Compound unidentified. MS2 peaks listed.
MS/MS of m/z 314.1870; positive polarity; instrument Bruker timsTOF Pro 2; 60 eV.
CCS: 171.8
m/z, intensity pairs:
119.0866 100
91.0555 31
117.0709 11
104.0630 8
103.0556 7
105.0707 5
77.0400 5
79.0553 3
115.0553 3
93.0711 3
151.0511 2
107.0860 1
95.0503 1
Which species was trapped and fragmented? [M+H]+. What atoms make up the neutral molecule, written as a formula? C18H23N3O2. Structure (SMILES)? Cc1ccc(CC(C)NC(=O)c2c(C)c(C)n[nH]c2=O)c(C)c1.
